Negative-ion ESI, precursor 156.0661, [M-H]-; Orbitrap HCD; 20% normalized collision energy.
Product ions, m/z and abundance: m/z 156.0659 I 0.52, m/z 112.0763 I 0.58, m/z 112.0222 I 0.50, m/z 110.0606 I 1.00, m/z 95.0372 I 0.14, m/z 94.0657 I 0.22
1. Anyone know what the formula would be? C7H11NO3
2. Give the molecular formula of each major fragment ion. 112.0763 C6H10NO-, 110.0606 C6H8NO-, 95.0372 C5H5NO-, 94.0657 C6H8N-
3. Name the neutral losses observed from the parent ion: CO2 (carbon dioxide) to 112.0763; CH2O2 (formic acid (or H2O + CO)) to 110.0606
4. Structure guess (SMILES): CN(C)C(=O)C1(C(=O)O)CC1
